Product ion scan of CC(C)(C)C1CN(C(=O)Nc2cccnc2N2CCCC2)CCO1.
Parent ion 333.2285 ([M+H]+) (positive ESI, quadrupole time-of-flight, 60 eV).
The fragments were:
large, 30-100%:
120.056 [C6H6N3+], 148.051 [C7H6N3O+]
medium, 5-30%:
119.025 [C6H3N2O+], 136.052 [C6H6N3O+], 188.083 [C10H10N3O+], 190.099 [C10H12N3O+]
small, 0-5%:
91.029 [C5H3N2+], 93.045 [C5H5N2+]
